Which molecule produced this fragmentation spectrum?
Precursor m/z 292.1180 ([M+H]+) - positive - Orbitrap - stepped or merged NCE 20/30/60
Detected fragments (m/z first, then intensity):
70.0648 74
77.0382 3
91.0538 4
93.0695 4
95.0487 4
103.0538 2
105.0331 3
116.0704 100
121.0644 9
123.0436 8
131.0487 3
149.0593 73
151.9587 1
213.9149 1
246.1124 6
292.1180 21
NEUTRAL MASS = 291.1107
PRECURSOR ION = C15H18NO5+
FORMULA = C15H17NO5
RDBE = 8
GROUPS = carboxylic acid, amide, benzene ring, pyrrolidine
SMILES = O=C(O)C1CCCN1C(=O)Cc1ccc2c(c1)OCCO2
